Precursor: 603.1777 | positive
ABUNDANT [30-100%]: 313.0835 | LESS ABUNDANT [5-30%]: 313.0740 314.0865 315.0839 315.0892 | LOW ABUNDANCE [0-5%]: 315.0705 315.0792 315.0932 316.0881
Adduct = [2M+Na]+
Neutral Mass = 290.0934
Formula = C14H15ClN4O
Precursor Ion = C28H30Cl2N8NaO2+
Instrument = Bruker timsTOF Pro 2
Collision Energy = 20 eV
Ccs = 250.7
